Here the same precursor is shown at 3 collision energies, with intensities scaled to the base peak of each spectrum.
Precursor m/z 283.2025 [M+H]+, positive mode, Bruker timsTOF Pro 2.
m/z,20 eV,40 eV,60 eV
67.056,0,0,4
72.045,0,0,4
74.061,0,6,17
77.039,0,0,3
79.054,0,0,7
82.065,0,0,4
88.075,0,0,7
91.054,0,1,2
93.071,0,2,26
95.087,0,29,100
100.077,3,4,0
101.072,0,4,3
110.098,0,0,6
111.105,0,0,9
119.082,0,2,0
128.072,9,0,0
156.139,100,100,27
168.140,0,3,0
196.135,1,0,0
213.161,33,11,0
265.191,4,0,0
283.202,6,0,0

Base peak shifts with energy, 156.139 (C9H18NO+) first, then 95.087 (C7H11+) at the top of the ramp.
1. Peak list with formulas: 213.161 C11H21N2O2+; 156.139 C9H18NO+; 95.087 C7H11+; 93.071 C7H9+; 74.061 C3H8NO+
2. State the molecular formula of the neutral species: C15H26N2O3
3. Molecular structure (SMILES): CCCC(=O)NCC(=O)N1CCOCC2(CCCC2)C1
